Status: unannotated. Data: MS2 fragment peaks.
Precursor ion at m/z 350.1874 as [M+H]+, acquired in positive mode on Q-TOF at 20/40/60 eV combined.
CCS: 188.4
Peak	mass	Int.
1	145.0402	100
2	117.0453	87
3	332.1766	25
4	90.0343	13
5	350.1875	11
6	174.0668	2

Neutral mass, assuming [M+H]+: 350.1874 - 1.0073 = 349.1801 Da.
10 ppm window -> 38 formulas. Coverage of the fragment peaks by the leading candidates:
C18H24FN3O3 -0.1 ppm, 89%
C21H23N3O2 +3.1 ppm, 100%
C18H27N3O2S -6.5 ppm, 89%
Formula C21H23N3O2 matches the most product ion signal (+3.1 ppm, 12 rings plus double bonds).
Annotated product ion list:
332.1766 C21H22N3O+, loss of water (H2O)
145.0402 C8H5N2O+, loss of C13H19NO
117.0453 C7H5N2+, loss of C14H19NO2
90.0343 C6H4N+, loss of C15H20N2O2
The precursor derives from {2-[(1-{pyrrolo[1,2-c]pyrimidine-3-carbonyl}piperidin-4-yl)methyl]phenyl}methanol (C21H23N3O2), SMILES O=C(c1cc2cccn2cn1)N1CCC(Cc2ccccc2CO)CC1.
